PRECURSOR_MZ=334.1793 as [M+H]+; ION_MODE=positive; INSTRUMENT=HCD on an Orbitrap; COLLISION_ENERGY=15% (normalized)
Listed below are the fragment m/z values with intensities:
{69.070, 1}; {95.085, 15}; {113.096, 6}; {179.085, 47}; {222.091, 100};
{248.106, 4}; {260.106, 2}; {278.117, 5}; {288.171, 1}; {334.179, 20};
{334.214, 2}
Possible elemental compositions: C14H27N3O4S (-0.6 ppm), C11H25F2N3O6 (+2.6 ppm), C13H25FN5O2P (-2.9 ppm); 16 CHNOPSFCl formulas within 5 ppm
Molecular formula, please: C14H27N3O4S
Give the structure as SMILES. C1C(NC(=O)N2CCN(S(=O)(=O)CC)CC2)CCOC1(C)C
